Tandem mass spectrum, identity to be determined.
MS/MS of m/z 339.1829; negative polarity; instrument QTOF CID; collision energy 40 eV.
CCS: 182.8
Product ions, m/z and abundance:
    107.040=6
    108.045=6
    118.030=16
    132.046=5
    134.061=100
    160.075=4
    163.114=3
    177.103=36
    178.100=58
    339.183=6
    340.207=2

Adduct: [M-H]-
Precursor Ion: C19H23N4O2-
Formula: C19H24N4O2
Groups: amide; phenol; aniline nitrogen; benzene ring; piperazine; pyrazole
Smiles: Cn1ncc2c1CC(C(=O)N1CCN(c3ccccc3O)CC1)CC2
